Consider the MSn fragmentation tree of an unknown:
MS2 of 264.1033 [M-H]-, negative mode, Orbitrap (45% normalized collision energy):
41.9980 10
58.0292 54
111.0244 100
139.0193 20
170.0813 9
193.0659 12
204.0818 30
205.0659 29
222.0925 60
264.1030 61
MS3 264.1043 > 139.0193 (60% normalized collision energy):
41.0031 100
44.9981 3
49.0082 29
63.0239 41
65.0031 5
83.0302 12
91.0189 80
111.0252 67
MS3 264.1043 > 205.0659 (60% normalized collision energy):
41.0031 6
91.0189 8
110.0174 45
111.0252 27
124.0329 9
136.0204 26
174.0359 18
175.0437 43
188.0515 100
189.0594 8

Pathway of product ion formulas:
C14H15FNO3- -(C2H5NO)-> C12H10FO2-
Anyone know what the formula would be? C14H16FNO3
Putative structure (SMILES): CC(=O)N1CCC(C(=O)c2cc(F)ccc2O)CC1
